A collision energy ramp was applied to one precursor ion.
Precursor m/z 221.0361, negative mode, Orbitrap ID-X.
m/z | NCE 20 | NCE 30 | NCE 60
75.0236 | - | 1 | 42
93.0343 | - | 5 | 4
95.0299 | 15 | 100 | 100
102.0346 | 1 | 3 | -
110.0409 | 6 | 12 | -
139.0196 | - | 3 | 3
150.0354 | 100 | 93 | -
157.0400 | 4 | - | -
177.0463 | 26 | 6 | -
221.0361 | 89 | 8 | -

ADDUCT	[M-H]-
FORMULA	C10H7FN2O3
SMILES	O=C(O)c1nn(-c2ccccc2F)cc1O
